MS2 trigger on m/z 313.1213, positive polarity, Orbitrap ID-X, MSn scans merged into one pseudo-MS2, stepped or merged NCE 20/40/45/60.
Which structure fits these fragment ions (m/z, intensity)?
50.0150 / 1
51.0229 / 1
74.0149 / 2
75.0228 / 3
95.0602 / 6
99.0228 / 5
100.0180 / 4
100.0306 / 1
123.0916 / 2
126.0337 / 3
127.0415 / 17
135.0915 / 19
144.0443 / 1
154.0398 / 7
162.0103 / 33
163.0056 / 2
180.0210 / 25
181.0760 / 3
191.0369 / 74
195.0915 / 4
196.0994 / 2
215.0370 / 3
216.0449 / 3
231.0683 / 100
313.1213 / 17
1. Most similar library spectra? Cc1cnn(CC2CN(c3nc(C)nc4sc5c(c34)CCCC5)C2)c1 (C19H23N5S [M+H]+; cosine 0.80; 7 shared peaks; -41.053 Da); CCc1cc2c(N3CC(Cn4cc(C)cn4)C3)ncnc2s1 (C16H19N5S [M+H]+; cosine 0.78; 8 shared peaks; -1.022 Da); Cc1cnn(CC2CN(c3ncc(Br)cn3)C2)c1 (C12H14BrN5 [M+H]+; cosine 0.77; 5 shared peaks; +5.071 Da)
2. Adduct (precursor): [M+H]+
3. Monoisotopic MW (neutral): 312.1142
4. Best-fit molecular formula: C17H17ClN4
5. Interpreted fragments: 231.0683 C13H12ClN2+, 191.0369 C10H8ClN2+, 162.0103 C9H5ClN+
6. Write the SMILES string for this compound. Cc1cnn(CC2CN(c3ccc4cc(Cl)ccc4n3)C2)c1
